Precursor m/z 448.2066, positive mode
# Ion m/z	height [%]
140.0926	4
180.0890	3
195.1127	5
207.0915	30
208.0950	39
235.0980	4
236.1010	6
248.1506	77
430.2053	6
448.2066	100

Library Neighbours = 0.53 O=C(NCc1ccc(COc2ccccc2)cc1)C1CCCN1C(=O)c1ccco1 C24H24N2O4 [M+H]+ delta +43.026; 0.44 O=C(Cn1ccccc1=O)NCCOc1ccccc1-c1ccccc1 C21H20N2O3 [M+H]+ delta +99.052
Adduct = [M+H]+
Candidate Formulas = C21H24F3N7O (-0.3 ppm), C20H37ClF3NS2 (-3.3 ppm), C19H39Cl2NO4S (+3.7 ppm), C13H31F2N9O2S2 (-3.8 ppm); 76 CHNOPSFCl formulas within 5 ppm
Formula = C21H24F3N7O
Smiles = CNc1nc(C)nc(NC2CCCC(C(=O)NCc3ccc(C#N)cc3C(F)(F)F)C2)n1
Instrument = Orbitrap ID-X
Collision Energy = NCE 20%
